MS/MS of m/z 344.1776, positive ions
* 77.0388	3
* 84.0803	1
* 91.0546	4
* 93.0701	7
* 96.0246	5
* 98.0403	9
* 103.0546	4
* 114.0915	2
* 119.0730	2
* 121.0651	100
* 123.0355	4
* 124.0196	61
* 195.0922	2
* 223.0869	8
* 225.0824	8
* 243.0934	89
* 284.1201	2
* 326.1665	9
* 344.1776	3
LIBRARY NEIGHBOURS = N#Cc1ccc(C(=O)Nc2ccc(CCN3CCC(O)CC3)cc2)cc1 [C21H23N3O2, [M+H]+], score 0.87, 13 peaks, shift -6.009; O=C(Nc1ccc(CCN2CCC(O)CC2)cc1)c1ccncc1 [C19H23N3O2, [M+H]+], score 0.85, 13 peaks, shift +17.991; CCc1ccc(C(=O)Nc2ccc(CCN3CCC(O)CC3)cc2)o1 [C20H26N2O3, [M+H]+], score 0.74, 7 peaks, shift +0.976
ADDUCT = [M+H]+
FORMULA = C19H22FN3O2
FRAGMENTS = 326.1665 C19H21FN3O+; 243.0934 C14H12FN2O+; 225.0824 C14H10FN2+; 223.0869 C14H11N2O+; 124.0196 C6H3FNO+; 98.0403 C5H5FN+; 96.0246 C5H3FN+; 93.0701 C7H9+
SMILES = O=C(Nc1ccc(CCN2CCC(O)CC2)cc1)c1ccncc1F
NAME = 3-fluoro-N-{4-[2-(4-hydroxypiperidin-1-yl)ethyl]phenyl}pyridine-4-carboxamide
INSTRUMENT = Bruker timsTOF Pro 2
COLLISION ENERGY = 40 eV
CCS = 187.3
